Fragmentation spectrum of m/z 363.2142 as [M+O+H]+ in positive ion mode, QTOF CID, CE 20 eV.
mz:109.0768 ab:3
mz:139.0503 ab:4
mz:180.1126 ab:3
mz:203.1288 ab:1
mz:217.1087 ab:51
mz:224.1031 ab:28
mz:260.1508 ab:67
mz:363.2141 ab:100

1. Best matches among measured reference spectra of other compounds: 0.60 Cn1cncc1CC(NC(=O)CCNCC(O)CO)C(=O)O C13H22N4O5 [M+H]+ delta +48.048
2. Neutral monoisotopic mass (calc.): 346.2117
3. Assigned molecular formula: C17H26N6O2
4. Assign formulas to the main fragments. 260.1508 C13H18N5O+; 217.1087 C11H13N4O+
5. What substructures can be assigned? amide; alcohol; tertiary amine; pyrrolidine; pyrazole
6. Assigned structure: CCn1nccc1CN(C)C(=O)c1nn(C)cc1CN1CCC(O)C1
